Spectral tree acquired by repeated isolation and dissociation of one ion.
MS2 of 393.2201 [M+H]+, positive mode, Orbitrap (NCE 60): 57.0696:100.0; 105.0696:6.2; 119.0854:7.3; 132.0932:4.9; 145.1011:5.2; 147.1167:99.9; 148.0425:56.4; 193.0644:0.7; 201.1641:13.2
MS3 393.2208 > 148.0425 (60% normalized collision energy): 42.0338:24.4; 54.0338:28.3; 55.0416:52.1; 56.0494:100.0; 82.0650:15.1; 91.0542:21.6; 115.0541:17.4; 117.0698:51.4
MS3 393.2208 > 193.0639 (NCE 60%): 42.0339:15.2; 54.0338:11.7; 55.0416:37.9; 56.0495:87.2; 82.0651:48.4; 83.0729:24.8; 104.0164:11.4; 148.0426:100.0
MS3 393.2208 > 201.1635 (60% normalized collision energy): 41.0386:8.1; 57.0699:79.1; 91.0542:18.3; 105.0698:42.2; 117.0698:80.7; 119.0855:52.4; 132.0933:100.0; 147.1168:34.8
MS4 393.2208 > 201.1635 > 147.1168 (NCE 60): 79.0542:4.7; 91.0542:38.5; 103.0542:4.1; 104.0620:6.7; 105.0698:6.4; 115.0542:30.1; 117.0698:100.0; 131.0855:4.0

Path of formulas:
C21H33N2O3S+ -(C16H23NO)-> C5H10NO2S+
C21H33N2O3S+ -(C15H20)-> C6H13N2O3S+
C21H33N2O3S+ -(C6H12N2O3S)-> C15H21+ -(C4H6)-> C11H15+
FORMULA	C21H32N2O3S
SMILES	c1cc(C(C)(C)C)ccc1C1(NC(=O)CN2CCS(=O)(=O)CC2)CCCC1
